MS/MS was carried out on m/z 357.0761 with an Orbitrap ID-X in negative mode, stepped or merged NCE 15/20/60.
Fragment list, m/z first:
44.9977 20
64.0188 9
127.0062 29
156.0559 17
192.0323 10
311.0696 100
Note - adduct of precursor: [M+HCOO]-
Formulas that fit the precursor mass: C16H13ClN4O (+0.3 ppm), C7H15F3N2O8 (-0.5 ppm), C8H15Cl2FN8 (-0.6 ppm), C12H14FN4O3P (-2.7 ppm); 32 CHNOPSFCl formulas within 5 ppm
Which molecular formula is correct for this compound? C16H13ClN4O
Which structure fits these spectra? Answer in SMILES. Cc1c(C(=O)Nc2ccccc2)cnn1-c1cccnc1Cl
